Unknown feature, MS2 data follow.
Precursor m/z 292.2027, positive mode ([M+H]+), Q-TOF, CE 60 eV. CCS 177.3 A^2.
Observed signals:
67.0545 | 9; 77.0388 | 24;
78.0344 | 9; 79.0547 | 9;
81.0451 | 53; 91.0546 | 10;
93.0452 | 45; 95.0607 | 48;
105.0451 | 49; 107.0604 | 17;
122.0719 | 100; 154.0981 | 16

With [M+H]+ as the ion type, we get M = 292.2027 - 1.0073 = 291.1954.
Formula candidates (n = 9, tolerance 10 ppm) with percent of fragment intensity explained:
C16H25N3O2 +2.6 ppm, 100%
C14H30NO3P -3.1 ppm, 87%
C15H30ClNO2 -3.7 ppm, 55%
C9H22FN9O +7.9 ppm, 60%
Given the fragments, C16H25N3O2 is the most plausible formula (+2.6 ppm; RDBE 6).
Main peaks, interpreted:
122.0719 C6H8N3+, loss of C10H18O2
105.0451 C6H5N2+, loss of C10H21NO2
95.0607 C5H7N2+, loss of C11H19NO2
93.0452 C5H5N2+, loss of C11H21NO2
77.0388 C6H5+, loss of C10H21N3O2
Note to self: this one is COCc1nc(C)cc(NC(C2CC2)C2CCCCO2)n1, C16H25N3O2.
